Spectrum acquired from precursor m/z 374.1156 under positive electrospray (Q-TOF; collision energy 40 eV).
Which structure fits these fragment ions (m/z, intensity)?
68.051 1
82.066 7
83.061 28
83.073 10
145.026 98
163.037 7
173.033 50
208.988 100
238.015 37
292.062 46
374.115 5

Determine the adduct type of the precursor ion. [M+H]+. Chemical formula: C16H18F3N3O2S. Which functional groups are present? sulfonamide, benzene ring, piperidine, imidazole, trifluoromethyl. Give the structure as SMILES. Cc1cncn1C1CCN(S(=O)(=O)c2ccc(C(F)(F)F)cc2)CC1.
